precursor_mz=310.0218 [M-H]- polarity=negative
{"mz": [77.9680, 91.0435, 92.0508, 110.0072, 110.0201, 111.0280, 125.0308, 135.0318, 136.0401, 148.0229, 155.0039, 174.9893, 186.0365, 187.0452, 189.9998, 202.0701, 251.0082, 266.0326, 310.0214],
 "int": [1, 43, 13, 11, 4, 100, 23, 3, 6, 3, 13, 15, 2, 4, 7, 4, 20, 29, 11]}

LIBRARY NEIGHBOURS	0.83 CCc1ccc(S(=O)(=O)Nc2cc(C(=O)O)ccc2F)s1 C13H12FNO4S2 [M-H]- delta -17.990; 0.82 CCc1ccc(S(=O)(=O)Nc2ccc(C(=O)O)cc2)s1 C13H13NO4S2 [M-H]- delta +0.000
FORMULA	C13H13NO4S2
FRAGMENTS	266.0326 C12H12NO2S2-, 251.0082 C11H9NO2S2-, 174.9893 C6H7O2S2-, 155.0039 C6H5NO2S-, 111.0280 C6H7S-, 110.0072 C5H4NS-, 92.0508 C6H6N-, 91.0435 C6H5N-
GROUPS	carboxylic acid; aniline nitrogen; sulfonamide; benzene ring; thiophene
NAME	3-(5-ethylthiophene-2-sulfonamido)benzoic acid
SMILES	CCc1ccc(S(=O)(=O)Nc2cccc(C(=O)O)c2)s1
INSTRUMENT	Bruker timsTOF Pro 2
COLLISION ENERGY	40 eV
CCS	168.4
